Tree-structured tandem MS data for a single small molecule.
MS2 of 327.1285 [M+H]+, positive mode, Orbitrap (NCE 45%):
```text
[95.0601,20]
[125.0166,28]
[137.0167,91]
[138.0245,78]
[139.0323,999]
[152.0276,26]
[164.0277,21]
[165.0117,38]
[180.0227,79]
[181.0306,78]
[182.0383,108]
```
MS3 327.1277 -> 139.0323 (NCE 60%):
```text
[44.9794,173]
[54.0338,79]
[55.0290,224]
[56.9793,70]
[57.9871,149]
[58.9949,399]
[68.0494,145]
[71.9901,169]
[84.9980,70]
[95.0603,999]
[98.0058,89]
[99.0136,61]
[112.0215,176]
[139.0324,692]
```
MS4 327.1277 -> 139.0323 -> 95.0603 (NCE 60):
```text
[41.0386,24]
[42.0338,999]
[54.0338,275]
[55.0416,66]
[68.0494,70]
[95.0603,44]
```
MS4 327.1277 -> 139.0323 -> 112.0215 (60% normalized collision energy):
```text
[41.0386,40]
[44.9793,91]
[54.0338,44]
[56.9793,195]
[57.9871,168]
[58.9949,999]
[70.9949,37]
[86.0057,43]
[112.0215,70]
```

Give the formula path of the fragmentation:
C17H19N4OS+ -(C11H12N2O)-> C6H7N2S+ -(CS)-> C5H7N2+
C17H19N4OS+ -(C11H12N2O)-> C6H7N2S+ -(CHN)-> C5H6NS+
Question: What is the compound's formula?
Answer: C17H18N4OS
Question: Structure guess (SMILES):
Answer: Cc1nc2sccn2c1C(=O)NN=Cc1ccc(C(C)C)cc1
Question: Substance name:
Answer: N'-(4-isopropylbenzylidene)-6-methylimidazo[2,1-b][1,3]thiazole-5-carbohydrazide
